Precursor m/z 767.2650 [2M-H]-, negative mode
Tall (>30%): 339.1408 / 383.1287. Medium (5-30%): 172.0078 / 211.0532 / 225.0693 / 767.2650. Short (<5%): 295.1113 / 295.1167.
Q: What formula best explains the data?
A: C17H24N2O6S
Q: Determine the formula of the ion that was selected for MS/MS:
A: C34H47N4O12S2-
Q: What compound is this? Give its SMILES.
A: CC1CC2(CCO1)CN(c1ccc(S(N)(=O)=O)cc1C(=O)O)CC(C)O2
Q: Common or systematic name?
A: 2-{2,8-dimethyl-1,9-dioxa-4-azaspiro[5.5]undecan-4-yl}-5-sulfamoylbenzoic acid
Q: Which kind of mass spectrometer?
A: Bruker timsTOF Pro 2
Q: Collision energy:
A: stepped 20/40/60 eV
Q: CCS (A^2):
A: 259.3
